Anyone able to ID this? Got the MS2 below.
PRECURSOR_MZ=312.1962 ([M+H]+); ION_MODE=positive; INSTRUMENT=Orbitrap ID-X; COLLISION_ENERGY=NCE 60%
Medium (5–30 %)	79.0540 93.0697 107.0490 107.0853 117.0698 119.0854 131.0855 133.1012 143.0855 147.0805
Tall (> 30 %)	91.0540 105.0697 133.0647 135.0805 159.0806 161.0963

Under [M+H]+, neutral M equals 312.1962 - 1.0073 = 311.1889 Da.
Mass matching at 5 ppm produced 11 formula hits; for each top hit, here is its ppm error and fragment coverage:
C20H25NO2 +1.3 ppm, 100%
C17H26FNO3 -2.4 ppm, 89%
C15H26ClN5 +4.0 ppm, 92%
Assigned: C20H25NO2; ppm error +1.3; rings + double bonds 9.
Annotated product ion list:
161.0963 C11H13O+, loss of C9H13NO
159.0806 C11H11O+, loss of C9H15NO
135.0805 C9H11O+, loss of C11H15NO
133.0647 C9H9O+, loss of C11H17NO
119.0854 C9H11+, loss of C11H15NO2
107.0490 C7H7O+, loss of C13H19NO
105.0697 C8H9+, loss of C12H17NO2
93.0697 C7H9+, loss of C13H17NO2
91.0540 C7H7+, loss of C13H19NO2
Compound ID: Dienogest; molecular formula C20H25NO2; SMILES CC12CCC3=C4CCC(=O)C=C4CCC3C1CCC2(O)CC#N
